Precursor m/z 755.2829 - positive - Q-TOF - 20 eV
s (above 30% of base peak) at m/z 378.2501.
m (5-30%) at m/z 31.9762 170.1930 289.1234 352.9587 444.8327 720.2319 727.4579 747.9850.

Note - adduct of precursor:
[2M+H]+
From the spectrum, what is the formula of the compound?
C21H19N3O4
Which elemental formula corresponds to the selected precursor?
C42H39N6O8+
Which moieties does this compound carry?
amide; benzene ring; furan
Structure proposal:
Cc1ccc(C(=O)Nc2ccc(CC(N)=O)cc2)cc1NC(=O)c1ccco1
